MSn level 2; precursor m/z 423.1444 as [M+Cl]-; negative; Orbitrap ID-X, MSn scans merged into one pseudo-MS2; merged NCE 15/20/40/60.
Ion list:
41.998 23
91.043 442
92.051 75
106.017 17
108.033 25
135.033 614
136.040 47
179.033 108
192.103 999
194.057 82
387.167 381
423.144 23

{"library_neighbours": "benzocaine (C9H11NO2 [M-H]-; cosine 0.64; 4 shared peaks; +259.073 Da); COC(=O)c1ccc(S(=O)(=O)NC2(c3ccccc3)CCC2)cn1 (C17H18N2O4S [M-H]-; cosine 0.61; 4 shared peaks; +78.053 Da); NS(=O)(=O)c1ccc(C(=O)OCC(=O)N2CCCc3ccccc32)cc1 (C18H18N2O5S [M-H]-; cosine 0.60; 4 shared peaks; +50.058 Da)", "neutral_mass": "388.1747", "candidate_formulas": "C19H24N4O5 (+0.8 ppm), C12H24N10O3S (-0.9 ppm), C21H31Cl2FO (+3.6 ppm); 49 CHNOPSFCl formulas within 5 ppm", "formula": "C19H24N4O5", "fragments": "387.167 C19H23N4O5-, 194.057 C8H8N3O3-, 192.103 C11H14NO2-, 92.051 C6H6N-, 91.043 C6H5N-", "neutral_losses": "ClH (hydrogen chloride) to 387.167", "smiles": "CCCCOC(=O)c1ccc(NC(=O)CNC(=O)c2cn(C)nc2OC)cc1"}
